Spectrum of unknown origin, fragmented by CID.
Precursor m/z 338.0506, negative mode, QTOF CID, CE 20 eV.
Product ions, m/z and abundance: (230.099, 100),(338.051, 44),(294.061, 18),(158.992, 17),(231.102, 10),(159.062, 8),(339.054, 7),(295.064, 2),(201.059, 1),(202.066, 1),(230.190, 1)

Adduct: [M-H]-
Neutral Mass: 339.0577
Precursor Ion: C15H13FNO5S-
Neutral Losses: CO2 (carbon dioxide) to 294.061
Formula: C15H14FNO5S
Groups: carboxylic acid; phenol; aniline nitrogen; sulfonamide; benzene ring; aryl fluoride
Smiles: CCN(c1cccc(O)c1)S(=O)(=O)c1cc(F)cc(C(=O)O)c1
